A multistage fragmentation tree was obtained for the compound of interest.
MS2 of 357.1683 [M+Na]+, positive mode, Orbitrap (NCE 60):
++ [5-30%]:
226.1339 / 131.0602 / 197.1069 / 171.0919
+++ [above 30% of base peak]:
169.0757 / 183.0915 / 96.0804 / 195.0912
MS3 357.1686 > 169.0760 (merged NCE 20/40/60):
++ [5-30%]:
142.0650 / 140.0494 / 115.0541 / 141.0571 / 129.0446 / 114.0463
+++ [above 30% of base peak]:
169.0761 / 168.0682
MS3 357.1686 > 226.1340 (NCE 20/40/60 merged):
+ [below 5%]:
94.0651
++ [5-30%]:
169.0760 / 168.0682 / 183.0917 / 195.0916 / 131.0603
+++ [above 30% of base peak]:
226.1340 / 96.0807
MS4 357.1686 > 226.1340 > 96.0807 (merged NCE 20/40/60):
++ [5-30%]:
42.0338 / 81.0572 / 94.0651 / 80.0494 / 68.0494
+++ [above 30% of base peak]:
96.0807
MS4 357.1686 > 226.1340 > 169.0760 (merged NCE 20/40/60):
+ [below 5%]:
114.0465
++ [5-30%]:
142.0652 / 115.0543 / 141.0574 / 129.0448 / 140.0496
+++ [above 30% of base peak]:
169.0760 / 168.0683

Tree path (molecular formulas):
C20H22N4NaO+ -(C9H13N2NaO)-> C11H9N2+
C20H22N4NaO+ -(C6H6NNaO)-> C14H16N3+ -(C8H6N2)-> C6H10N+
C20H22N4NaO+ -(C6H6NNaO)-> C14H16N3+ -(C3H7N)-> C11H9N2+
Q: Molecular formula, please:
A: C20H22N4O
Q: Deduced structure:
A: C(c1cc(C2CC2)on1)N1CCC(c2ccc3cccnc3n2)CC1
